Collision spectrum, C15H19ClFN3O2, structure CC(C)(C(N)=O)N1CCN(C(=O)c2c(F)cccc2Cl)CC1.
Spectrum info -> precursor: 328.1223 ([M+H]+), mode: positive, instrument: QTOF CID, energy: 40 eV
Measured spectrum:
strong (>30%): 156.9855 226.0432 283.1017
medium (5-30%): 200.0282 240.0591
